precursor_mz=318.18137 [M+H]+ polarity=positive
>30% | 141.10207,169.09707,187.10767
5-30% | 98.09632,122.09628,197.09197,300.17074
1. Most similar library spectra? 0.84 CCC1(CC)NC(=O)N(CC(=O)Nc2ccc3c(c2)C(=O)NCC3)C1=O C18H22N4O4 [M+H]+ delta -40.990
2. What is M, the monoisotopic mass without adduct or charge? 317.1739
3. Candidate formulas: C17H23N3O3 (+0.5 ppm), C10H23N9OS (-1.7 ppm), C14H27ClF3NO (+2.4 ppm), C14H24FN3O4 (-3.1 ppm); 13 CHNOPSFCl formulas within 5 ppm
4. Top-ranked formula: C17H23N3O3
5. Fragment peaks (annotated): 300.17074 C17H22N3O2+, 197.09197 C9H13N2O3+, 169.09707 C8H13N2O2+, 141.10207 C7H13N2O+, 122.09628 C8H12N+, 98.09632 C6H12N+
6. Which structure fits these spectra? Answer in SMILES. CCC1(CC)NC(=O)N(CC(=O)Nc2cc(C)cc(C)c2)C1=O
7. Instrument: Orbitrap ID-X
8. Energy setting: 30% (normalized)
